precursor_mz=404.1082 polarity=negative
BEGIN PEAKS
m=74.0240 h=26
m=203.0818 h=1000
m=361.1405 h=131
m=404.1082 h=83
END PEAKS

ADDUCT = [M-H]-
FORMULA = C22H19N3O3S
FRAGMENTS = 203.0818 C11H11N2O2-
RDBE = 15
INSTRUMENT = Orbitrap ID-X
COLLISION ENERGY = 20% (normalized)
